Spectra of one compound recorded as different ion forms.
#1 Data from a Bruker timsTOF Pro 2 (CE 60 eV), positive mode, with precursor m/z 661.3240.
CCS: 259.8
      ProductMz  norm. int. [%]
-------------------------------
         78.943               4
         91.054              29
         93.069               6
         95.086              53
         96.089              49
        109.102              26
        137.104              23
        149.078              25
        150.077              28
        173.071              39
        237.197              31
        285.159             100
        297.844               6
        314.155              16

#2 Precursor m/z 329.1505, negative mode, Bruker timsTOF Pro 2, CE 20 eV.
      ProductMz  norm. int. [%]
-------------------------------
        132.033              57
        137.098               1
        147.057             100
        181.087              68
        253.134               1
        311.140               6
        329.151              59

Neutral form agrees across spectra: 330.1584 from 661.3240 as [2M+H]+; 330.1578 from 329.1505 as [M-H]-.
Formula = C18H22N2O4
Fragments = from the [M-H]- precursor, 311.140 C18H19N2O3-; 181.087 C10H13O3-; 147.057 C8H7N2O-; 132.033 C7H4N2O-
Smiles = COc1ccc(C#N)cc1NC(=O)CC1(C(=O)O)CCCCCC1
